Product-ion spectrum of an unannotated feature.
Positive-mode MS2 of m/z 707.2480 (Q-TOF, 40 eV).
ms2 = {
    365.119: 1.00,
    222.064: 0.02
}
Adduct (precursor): [2M+Na]+. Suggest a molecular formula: C18H16F2N4O. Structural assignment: Cc1cc(NC(=O)NCc2ccc(F)c(F)c2)nn1-c1ccccc1.
